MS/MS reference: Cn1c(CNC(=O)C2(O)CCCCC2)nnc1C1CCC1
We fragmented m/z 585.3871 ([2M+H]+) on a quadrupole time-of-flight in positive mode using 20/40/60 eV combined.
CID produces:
peak 150.103 I=24 <C8H12N3+>; peak 167.130 I=230 <C8H15N4+>; peak 193.108 I=31 <C9H13N4O+>; peak 275.186 I=43 <C15H23N4O+>; peak 293.197 I=999 <C15H25N4O2+>
CCS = 243.7
